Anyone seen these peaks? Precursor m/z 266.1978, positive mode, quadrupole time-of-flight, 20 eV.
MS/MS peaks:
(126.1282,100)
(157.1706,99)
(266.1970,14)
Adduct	[M+H]+
Candidate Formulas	C13H23N5O (+1.0 ppm), C11H28N3O2P (-5.2 ppm), C12H27NO5 (+6.0 ppm); 5 CHNOPSFCl formulas within 10 ppm
Formula	C13H23N5O
Fragments	157.1706 C9H21N2+; 126.1282 C8H16N+
Groups	tertiary amine, urea, piperidine, pyrazole
Smiles	CCN1CCC(N(C)C(=O)Nc2cn[nH]c2)C(C)C1
